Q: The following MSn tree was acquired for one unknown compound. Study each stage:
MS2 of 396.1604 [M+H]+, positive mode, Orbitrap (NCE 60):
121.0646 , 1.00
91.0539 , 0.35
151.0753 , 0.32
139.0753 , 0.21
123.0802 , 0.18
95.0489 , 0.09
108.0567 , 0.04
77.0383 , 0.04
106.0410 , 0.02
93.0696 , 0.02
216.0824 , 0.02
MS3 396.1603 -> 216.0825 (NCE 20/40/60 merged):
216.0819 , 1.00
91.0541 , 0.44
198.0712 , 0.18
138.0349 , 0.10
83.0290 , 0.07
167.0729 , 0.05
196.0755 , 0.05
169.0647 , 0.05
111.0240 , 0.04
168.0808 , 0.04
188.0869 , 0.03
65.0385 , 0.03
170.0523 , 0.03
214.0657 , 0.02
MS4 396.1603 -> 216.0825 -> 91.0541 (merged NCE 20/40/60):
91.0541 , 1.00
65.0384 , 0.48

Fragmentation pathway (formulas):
C23H23FNO4+ -(C10H12O3)-> C13H11FNO+ -(C6H4FNO)-> C7H7+
Which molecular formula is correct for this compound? C23H22FNO4. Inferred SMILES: COc1ccc(OC)c(CN(C(C)=O)c2cc(F)ccc2Oc2ccccc2)c1.
